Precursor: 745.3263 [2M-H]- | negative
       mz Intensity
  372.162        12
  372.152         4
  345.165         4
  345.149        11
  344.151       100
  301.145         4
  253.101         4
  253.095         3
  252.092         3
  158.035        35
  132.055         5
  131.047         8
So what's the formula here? C20H19N7O. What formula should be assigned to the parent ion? C40H37N14O2-. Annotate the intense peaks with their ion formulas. 132.055 C7H6N3-. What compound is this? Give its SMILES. Cc1nn(Cc2ccccc2)c(C)c1C(=O)Nc1cccc(-n2cnnn2)c1. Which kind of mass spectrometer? Bruker timsTOF Pro 2. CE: 60 eV. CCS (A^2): 269.1.
